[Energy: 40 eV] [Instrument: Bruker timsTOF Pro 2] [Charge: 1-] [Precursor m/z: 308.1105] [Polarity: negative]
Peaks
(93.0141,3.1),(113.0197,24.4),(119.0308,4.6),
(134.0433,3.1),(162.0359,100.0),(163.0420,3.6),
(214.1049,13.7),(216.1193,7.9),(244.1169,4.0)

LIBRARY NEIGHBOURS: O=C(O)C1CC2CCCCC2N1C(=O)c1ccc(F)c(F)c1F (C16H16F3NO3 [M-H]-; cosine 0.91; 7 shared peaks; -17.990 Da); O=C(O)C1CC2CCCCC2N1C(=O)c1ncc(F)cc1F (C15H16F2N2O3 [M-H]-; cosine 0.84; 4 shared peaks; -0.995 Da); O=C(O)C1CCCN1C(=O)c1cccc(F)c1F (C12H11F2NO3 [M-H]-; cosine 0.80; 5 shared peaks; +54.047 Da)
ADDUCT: [M-H]-
FORMULA: C16H17F2NO3
PRECURSOR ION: C16H16F2NO3-
SMILES: c1cc(F)c(F)c(C(=O)N2C(C(=O)O)CC3CCCCC32)c1
NAME: 1-(2,3-difluorobenzoyl)-octahydro-1H-indole-2-carboxylic acid
